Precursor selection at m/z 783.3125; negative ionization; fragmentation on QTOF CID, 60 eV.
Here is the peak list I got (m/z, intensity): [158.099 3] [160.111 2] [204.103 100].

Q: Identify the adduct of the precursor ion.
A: [2M-H]-
Q: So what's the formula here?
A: C20H20N6O3
Q: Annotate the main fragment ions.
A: 204.103 C12H14NO2-
Q: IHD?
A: 14
Q: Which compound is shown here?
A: 2-(1-{[2-(1H-1,2,4-triazol-1-yl)pyridin-3-yl]carbamoyl}piperidin-4-yl)benzoic acid
Q: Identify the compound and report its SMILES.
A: O=C(O)c1ccccc1C1CCN(C(=O)Nc2cccnc2-n2cncn2)CC1
